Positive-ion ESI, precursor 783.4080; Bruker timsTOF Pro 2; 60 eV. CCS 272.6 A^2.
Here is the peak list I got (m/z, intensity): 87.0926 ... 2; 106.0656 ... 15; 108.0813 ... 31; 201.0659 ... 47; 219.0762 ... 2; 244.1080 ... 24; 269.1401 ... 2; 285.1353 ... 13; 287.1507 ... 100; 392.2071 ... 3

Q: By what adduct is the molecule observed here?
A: [2M+H]+
Q: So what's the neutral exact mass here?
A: 391.2008
Q: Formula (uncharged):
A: C22H25N5O2
Q: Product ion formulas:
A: 287.1507 C15H19N4O2+, 285.1353 C15H17N4O2+, 244.1080 C13H14N3O2+, 201.0659 C11H9N2O2+, 108.0813 C7H10N+, 106.0656 C7H8N+
Q: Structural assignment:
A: COc1ccccc1-c1cc(C(=O)N2CCN(C(C)c3cccnc3)CC2)[nH]n1
